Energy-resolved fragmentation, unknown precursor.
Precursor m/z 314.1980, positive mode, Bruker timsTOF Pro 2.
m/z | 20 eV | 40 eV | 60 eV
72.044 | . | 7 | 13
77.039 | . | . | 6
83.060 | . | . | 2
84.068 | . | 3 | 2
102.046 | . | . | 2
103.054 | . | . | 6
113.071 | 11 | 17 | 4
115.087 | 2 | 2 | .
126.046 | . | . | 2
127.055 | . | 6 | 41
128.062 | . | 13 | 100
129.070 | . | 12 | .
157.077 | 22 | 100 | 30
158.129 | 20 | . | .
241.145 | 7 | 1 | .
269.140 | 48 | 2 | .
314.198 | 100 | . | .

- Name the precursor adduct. [M+H]+
- Suggest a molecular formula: C17H23N5O
- Top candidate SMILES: CN(C)C(=O)N1CCN(Cc2cc(-c3ccccc3)[nH]n2)CC1
- Name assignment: N,N-dimethyl-4-[(5-phenyl-1H-pyrazol-3-yl)methyl]piperazine-1-carboxamide
